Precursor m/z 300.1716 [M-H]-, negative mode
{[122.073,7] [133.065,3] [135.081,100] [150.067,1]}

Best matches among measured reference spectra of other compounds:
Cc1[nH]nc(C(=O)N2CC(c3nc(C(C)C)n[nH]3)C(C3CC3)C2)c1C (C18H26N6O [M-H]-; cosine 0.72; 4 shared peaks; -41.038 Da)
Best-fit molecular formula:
C17H23N3O2
Present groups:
amide; benzene ring; pyrazole
Structure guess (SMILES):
Cc1cc(C)c(OCC(=O)Nc2c(C)c(C)nn2C)c(C)c1
Instrument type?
Bruker timsTOF Pro 2
CE:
60 eV
CCS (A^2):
188.9
